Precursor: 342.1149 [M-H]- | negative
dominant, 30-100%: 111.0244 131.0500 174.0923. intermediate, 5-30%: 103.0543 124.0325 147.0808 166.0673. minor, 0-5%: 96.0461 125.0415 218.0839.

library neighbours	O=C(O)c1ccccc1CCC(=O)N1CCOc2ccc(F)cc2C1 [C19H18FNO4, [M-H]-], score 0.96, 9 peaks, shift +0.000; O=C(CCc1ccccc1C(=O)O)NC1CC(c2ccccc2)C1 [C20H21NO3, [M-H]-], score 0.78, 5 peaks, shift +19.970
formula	C19H18FNO4
fragments	174.0923 C11H12NO-, 166.0673 C9H9FNO-, 131.0500 C9H7O-, 124.0325 C7H5FO-, 111.0244 C9H3-, 103.0543 C8H7-
smiles	c1cccc(CCC(=O)N2CCOc3cccc(F)c3C2)c1C(=O)O
instrument	Bruker timsTOF Pro 2
collision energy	40 eV
ccs	275.4
